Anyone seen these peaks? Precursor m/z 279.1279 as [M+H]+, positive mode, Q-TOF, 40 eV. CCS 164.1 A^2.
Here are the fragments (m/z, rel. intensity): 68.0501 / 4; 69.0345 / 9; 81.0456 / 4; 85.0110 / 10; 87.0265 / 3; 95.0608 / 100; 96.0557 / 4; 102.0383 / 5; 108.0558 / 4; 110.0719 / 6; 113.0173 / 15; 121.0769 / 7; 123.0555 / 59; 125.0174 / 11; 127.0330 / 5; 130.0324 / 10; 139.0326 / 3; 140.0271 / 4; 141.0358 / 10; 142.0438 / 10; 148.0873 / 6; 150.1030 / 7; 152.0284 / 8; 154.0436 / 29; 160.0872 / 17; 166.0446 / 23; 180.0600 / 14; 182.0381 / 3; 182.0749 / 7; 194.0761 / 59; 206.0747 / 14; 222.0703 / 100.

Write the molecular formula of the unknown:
C13H18N4OS
What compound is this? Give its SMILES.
C=CCNC(=O)CSc1nnc(C2CC2)n1C1CC1
